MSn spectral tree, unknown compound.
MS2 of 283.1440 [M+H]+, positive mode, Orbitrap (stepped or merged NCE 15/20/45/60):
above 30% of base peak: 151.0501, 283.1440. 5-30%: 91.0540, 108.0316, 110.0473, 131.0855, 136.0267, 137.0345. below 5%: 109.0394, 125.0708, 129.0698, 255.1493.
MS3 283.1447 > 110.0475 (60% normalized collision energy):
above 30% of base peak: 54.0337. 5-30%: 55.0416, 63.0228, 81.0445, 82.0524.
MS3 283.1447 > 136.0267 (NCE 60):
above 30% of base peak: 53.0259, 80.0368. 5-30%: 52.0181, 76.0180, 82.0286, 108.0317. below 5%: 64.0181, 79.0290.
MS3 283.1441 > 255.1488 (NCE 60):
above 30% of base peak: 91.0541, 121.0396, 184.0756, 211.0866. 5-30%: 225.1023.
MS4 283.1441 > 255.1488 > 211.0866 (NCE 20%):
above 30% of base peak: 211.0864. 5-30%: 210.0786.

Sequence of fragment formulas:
C17H19N2O2+ -(C12H13O)-> C5H6N2O+
C17H19N2O2+ -(C11H15)-> C6H4N2O2+
C17H19N2O2+ -(CO)-> C16H19N2O+ -(C3H8)-> C13H11N2O+
MolecularFormula: C17H18N2O2. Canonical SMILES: c1(OC)ccc(NC(=O)C(c2ccccc2)C2CC2)cn1.
